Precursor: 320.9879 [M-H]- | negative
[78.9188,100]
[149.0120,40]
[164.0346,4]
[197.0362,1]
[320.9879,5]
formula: C13H11BrN2O3
fragments: 164.0346 C8H6NO3-; 149.0120 C7H3NO3-; 78.9188 Br-
diagnostic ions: 78.9188 = bromide
smiles: c1ccnc(C(=O)Nc2cc(OC)ccc2O)c1Br
instrument: Bruker timsTOF Pro 2
collision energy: stepped 20/40/60 eV
ccs: 164.6
